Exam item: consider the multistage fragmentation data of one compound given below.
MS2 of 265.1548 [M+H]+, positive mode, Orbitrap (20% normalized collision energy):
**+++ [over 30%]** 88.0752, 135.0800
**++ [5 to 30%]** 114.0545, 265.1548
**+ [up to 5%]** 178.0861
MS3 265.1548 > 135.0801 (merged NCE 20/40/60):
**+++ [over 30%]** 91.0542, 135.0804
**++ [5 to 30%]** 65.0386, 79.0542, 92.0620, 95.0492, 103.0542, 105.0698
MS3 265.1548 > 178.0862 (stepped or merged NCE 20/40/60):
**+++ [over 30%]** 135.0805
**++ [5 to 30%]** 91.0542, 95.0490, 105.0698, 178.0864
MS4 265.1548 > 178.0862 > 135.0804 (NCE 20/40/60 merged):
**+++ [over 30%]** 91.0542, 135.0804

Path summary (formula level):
C14H21N2O3+ -(C5H10N2O2)-> C9H11O+
C14H21N2O3+ -(C4H9NO)-> C10H12NO2+ -(CHNO)-> C9H11O+
formula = C14H20N2O3
smiles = COc1cc(C)cc(CNC(=O)N2CCOCC2)c1
